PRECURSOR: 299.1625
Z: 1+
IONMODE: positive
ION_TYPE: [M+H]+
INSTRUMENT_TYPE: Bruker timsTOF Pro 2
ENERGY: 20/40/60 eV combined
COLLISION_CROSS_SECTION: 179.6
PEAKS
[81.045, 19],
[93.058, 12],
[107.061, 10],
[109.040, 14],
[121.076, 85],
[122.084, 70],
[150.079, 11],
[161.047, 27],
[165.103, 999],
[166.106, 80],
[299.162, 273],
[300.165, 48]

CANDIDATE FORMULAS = C12H27FN2OS2 (+1.1 ppm), C15H18N6O (+3.4 ppm), C14H22N2O5 (+7.9 ppm); 29 CHNOPSFCl formulas within 10 ppm
FORMULA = C15H18N6O
FRAGMENTS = 165.103 C9H13N2O+, 122.084 C7H10N2+, 121.076 C7H9N2+
NAME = 3-tert-butyl-1-methyl-N-{pyrazolo[1,5-a]pyrimidin-7-yl}-1H-pyrazole-5-carboxamide
SMILES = Cn1nc(C(C)(C)C)cc1C(=O)Nc1ccnc2ccnn12
